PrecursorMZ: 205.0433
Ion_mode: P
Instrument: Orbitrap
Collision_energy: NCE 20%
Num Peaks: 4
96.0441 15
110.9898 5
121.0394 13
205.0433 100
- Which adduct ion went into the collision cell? [M+H]+
- Write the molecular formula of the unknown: C10H8N2OS
- Fragment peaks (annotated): 121.0394 C6H5N2O+, 110.9898 C5H3OS+
- Compound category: Thiophene carboxylic acids and derivatives
- Groups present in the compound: amide; pyridine; thiophene
- In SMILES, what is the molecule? O=C(Nc1cccnc1)c1cccs1
